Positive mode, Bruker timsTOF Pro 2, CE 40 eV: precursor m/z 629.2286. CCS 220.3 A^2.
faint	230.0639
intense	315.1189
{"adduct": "[2M+H]+", "formula": "C12H13F3N6O"}
